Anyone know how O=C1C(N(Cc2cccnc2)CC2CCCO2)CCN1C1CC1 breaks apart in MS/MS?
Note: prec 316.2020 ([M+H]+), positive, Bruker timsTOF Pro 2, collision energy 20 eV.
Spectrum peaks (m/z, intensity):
strong (>30%): 223.1444 316.2025
medium (5-30%): 94.0655 207.1497 219.1496 232.1448
weak (<5%): 92.0499 135.0921
Ion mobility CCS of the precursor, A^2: 177.1
